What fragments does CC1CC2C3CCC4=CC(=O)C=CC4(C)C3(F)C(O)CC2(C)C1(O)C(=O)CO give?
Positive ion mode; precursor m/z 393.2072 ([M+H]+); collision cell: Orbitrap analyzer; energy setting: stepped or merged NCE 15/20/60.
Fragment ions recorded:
119.0850 : 46% [C9H11+]
121.0643 : 64% [C8H9O+]
147.0800 : 100% [C10H11O+]
237.1273 : 99% [C17H17O+]
279.1743 : 50% [C20H23O+]
319.1693 : 47% [C22H23O2+]
337.1797 : 58% [C22H25O3+]
355.1901 : 75% [C22H27O4+]
